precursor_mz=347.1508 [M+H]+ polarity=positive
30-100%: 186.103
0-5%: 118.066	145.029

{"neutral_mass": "346.1430", "formula": "C20H18N4O2", "name": "N-[2-(4-methyl-5-phenyl-4H-1,2,4-triazol-3-yl)ethyl]-1-benzofuran-2-carboxamide", "smiles": "Cn1c(CCNC(=O)c2cc3ccccc3o2)nnc1-c1ccccc1", "instrument": "Bruker timsTOF Pro 2", "collision_energy": "40 eV", "ccs": "190.4"}
